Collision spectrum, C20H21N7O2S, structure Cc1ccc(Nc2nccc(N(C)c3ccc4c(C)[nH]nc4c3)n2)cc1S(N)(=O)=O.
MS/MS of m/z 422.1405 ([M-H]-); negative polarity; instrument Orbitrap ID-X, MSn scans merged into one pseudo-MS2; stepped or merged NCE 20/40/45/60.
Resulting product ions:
61.970 (4)
64.970 (3)
78.973 (4)
79.981 (11)
130.053 (54)
145.041 (3)
145.064 (3)
158.072 (3)
160.088 (6)
210.033 (4)
224.049 (78)
342.146 (10)
358.176 (3)
406.108 (10)
422.139 (100)
